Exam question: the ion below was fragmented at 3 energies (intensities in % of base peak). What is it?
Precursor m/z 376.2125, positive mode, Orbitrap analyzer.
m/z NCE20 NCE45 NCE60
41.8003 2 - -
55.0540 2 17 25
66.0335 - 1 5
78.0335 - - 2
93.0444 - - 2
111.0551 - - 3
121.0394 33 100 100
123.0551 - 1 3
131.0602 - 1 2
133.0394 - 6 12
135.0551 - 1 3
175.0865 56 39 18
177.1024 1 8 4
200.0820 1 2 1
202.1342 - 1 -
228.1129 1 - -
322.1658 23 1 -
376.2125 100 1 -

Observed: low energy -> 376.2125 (C22H26N5O+) base peak; high energy -> 121.0394 (C6H5N2O+) base peak.
{"adduct": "[M+H]+", "fragments": "322.1658 C18H20N5O+, 175.0865 C10H11N2O+, 133.0394 C7H5N2O+, 121.0394 C6H5N2O+, 55.0540 C4H7+", "formula": "C22H25N5O", "smiles": "O=C(c1ccc(NCC2CC2)nc1)N1CCC(c2c[nH]c3ncccc23)CC1"}
